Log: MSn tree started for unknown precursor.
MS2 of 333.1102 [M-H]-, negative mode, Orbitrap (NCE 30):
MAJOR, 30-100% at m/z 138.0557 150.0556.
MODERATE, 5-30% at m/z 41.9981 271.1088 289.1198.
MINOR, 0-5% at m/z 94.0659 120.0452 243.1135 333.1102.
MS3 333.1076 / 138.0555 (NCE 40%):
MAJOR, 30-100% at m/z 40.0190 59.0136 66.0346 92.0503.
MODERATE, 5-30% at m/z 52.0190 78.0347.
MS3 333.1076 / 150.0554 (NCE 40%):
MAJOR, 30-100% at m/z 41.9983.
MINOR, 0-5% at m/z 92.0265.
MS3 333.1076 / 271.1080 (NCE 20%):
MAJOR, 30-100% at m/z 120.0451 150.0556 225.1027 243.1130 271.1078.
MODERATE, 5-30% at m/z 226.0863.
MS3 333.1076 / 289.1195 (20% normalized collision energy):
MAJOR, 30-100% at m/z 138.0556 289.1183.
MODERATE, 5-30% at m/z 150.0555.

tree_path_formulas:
C16H17N2O6-, minus C9H9NO4 gives C7H8NO2-
C16H17N2O6-, minus C8H9NO4 gives C8H8NO2-
C16H17N2O6-, minus CH2O3 gives C15H15N2O3-
C16H17N2O6-, minus CO2 gives C15H17N2O4-
Question: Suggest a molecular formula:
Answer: C16H18N2O6
Question: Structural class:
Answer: Carboxylic acids and derivatives / Amino acids, peptides, and analogues
Question: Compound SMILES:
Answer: COc1cccc(C(=O)NC2CC(N)(C(=O)O)C3C(C(=O)O)C23)c1
